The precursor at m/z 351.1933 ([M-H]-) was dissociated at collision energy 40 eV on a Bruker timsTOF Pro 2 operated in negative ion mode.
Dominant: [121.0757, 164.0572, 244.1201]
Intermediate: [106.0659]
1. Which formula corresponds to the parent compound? C19H24N6O
2. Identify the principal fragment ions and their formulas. 244.1201 C12H14N5O-, 164.0572 C6H6N5O-, 106.0659 C7H8N-
3. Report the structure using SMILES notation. Cc1ccccc1NC1(CNc2nc3c(cnn3C)c(=O)[nH]2)CCCC1
